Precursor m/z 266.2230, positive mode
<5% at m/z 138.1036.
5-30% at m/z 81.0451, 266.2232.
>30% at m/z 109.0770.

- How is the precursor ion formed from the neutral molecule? [M+H]+
- Which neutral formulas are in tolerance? C15H27N3O (+1.2 ppm), C12H28FN3O2 (-3.1 ppm), C8H24FN9 (+7.0 ppm)
- Neutral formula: C15H27N3O
- Give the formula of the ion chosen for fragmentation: C15H28N3O+
- Anyone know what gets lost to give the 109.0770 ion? C9H19NO
- Give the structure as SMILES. O1CCC(CNCc2ccnn2CC)C1C(C)(C)C
- Which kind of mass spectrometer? Bruker timsTOF Pro 2
- Collision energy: 20 eV
- CCS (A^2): 165.5
